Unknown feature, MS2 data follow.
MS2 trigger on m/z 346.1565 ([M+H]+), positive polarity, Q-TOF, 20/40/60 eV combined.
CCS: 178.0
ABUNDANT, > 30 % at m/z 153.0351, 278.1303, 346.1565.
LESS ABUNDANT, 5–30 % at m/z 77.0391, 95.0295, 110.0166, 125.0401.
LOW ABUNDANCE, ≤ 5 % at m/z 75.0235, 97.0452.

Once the [M+H]+ adduct is accounted for, M = 346.1565 - 1.0073 = 345.1492 Da.
Candidate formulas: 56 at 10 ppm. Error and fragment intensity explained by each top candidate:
C11H20FN9OS -1.0 ppm, 100%
C18H20FN3O3 +1.0 ppm, 100%
C13H21ClFN7O +3.5 ppm, 100%
C16H25FNO4P -3.8 ppm, 100%
C11H17F2N9O2 +5.5 ppm, 100%
Fragments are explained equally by C18H20FN3O3 and C11H17F2N9O2; identified formula C18H20FN3O3 (+1.0 ppm, RDBE 10).
Here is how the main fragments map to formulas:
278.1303 C14H17FN3O2+, loss of C4H4O
153.0351 C8H6FO2+, loss of C10H15N3O
125.0401 C7H6FO+, loss of C11H15N3O2
95.0295 C6H4F+, loss of C12H17N3O3
77.0391 C6H5+, loss of C12H16FN3O3; phenyl
Identity: 3-(5-cyclopropyl-1,2,4-oxadiazol-3-yl)-1-(2-fluoro-3-methoxybenzoyl)piperidine, C18H20FN3O3, structure COc1cccc(C(=O)N2CCCC(c3noc(C4CC4)n3)C2)c1F.
